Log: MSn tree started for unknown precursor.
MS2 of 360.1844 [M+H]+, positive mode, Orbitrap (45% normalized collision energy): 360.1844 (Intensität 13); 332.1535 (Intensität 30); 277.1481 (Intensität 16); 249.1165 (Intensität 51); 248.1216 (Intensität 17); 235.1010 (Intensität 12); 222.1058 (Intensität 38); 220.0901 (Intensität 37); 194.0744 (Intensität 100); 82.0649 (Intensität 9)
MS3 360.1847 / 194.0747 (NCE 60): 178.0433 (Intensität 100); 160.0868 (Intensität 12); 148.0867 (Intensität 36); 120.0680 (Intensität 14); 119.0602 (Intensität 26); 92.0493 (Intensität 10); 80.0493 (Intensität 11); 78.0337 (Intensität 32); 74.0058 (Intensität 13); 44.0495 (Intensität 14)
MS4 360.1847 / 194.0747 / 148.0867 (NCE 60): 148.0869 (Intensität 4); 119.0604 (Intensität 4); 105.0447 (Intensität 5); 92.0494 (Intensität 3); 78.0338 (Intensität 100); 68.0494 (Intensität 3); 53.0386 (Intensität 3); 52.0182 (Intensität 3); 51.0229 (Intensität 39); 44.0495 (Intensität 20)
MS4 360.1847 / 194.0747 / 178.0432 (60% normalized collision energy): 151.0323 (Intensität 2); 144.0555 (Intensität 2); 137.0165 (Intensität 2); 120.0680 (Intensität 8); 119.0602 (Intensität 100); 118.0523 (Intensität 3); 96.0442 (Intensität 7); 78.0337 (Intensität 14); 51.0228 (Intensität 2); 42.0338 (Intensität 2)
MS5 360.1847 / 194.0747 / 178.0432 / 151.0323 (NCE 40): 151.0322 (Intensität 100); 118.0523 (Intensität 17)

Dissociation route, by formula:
C18H26N5OS+, minus C9H14N2O gives C9H12N3S+, minus CH2S gives C8H10N3+
C18H26N5OS+, minus C9H14N2O gives C9H12N3S+, minus CH4 gives C8H8N3S+, minus CHN gives C7H7N2S+
MolecularFormula:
C18H25N5OS
What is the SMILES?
CSc1nc(C2CCC2)cc(N2CCN(Cc3cc(C)on3)CC2)n1
